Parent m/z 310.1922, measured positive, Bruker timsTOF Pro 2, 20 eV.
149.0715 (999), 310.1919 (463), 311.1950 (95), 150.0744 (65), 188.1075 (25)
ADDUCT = [M+H]+
NEUTRAL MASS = 309.1841
FORMULA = C19H23N3O
SMILES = Cc1cc(C)c2c(c1)CCN(C(=O)c1cnn3c1CCCC3)C2
